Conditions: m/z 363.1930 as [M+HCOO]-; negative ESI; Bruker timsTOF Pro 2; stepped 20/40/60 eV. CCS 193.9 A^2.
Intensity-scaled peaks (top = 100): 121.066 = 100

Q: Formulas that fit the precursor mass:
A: C18H26N2O3 (+1.4 ppm), C17H31ClO3 (-4.3 ppm), C13H26F4N2O2 (+5.5 ppm), C16H25F3N2O (+9.1 ppm); 18 CHNOPSFCl formulas within 10 ppm
Q: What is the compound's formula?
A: C18H26N2O3
Q: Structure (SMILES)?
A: CC(=O)N1CCCC(C(=O)NCCOc2cc(C)cc(C)c2)C1
Q: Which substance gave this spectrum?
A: 1-acetyl-N-[2-(3,5-dimethylphenoxy)ethyl]piperidine-3-carboxamide
